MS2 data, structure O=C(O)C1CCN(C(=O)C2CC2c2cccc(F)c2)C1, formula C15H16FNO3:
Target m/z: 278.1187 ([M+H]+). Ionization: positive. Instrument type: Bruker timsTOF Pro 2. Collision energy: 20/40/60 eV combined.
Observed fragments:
mz:98.061 int:146 <C5H8NO+> / mz:109.046 int:283 <C7H6F+> / mz:115.055 int:429 / mz:116.071 int:468 <C5H10NO2+> / mz:125.039 int:172 / mz:133.046 int:263 <C9H6F+> / mz:135.062 int:448 <C9H8F+> / mz:142.051 int:39 <C6H8NO3+> / mz:145.046 int:794 <C10H6F+> / mz:163.056 int:999 <C10H8FO+> / mz:278.120 int:308 <C15H17FNO3+>
CCS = 164.8
